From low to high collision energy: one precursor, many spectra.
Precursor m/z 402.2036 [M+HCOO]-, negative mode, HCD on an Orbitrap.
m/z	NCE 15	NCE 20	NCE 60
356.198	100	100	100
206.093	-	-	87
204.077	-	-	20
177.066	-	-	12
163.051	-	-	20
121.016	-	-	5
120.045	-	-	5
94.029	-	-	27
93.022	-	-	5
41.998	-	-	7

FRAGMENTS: 356.198 C20H26N3O3-, 206.093 C10H12N3O2-, 204.077 C10H10N3O2-, 177.066 C9H9N2O2-, 163.051 C8H7N2O2-, 94.029 C5H4NO-
FORMULA: C20H27N3O3
SMILES: O=C(c1ccc(=O)[nH]c1)N1CCN(C(=O)C2CC2C2CCCCC2)CC1
